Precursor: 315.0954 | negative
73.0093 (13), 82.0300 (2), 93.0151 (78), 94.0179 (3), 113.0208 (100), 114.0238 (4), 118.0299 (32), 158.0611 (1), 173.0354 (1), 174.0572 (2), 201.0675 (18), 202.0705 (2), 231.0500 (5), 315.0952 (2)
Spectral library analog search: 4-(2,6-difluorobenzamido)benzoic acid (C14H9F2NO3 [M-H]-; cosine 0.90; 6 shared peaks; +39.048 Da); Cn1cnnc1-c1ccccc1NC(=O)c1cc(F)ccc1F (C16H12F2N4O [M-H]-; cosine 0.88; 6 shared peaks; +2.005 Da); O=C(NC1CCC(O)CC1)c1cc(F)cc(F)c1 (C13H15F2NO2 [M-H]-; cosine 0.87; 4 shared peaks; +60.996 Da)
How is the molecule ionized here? [M-H]-
Candidate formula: C17H14F2N2O2
Double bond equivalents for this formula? 11
Molecular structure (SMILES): c1ccc(NC(=O)c2cc(F)cc(F)c2)cc1C(=O)NC1CC1
Instrument: Bruker timsTOF Pro 2
Energy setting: 40 eV
Collision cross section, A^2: 176.8
